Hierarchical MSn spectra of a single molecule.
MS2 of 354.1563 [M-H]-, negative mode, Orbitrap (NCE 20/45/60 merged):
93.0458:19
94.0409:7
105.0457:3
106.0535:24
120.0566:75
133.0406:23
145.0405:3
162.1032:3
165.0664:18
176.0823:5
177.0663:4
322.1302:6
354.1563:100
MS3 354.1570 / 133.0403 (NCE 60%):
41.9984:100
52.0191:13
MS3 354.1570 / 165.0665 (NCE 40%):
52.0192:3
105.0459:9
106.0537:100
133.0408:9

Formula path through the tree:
C18H20N5O3-, minus C11H15N3O2 gives C7H5N2O-
C18H20N5O3-, minus C10H11N3O gives C8H9N2O2-
{"formula": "C18H21N5O3", "smiles": "COC(=O)Nc1ccc(NC(=O)C2CCCN(c3cnccn3)C2)cc1"}
